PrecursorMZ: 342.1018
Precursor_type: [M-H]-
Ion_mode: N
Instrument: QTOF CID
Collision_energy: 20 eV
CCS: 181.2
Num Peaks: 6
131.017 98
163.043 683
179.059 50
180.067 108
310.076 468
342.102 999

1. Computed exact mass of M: 343.1090
2. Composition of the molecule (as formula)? C15H21NO6S
3. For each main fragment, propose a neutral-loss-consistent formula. 310.076 C14H16NO5S-; 180.067 C9H10NO3-; 179.059 C9H9NO3-; 163.043 C6H11O3S-; 131.017 C5H7O2S-
4. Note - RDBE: 6
5. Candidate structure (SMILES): O=C(OCC)c1ccc(NS(=O)(=O)CC2(OC)CCC2)c(O)c1
6. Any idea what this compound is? ethyl 3-hydroxy-4-[(1-methoxycyclobutyl)methanesulfonamido]benzoate
